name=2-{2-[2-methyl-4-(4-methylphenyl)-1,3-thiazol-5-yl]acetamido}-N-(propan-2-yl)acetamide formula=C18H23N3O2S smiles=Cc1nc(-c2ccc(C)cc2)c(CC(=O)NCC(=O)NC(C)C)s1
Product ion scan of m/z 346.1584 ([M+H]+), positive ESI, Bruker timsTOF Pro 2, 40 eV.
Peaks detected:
major (above 30% of base peak):
161.0431 202.0695 [C12H12NS+] 230.0639 [C13H12NOS+] 259.0908 [C14H15N2OS+]
moderate (5-30%):
128.0629 145.0656 189.0379 203.0767 [C12H13NS+]
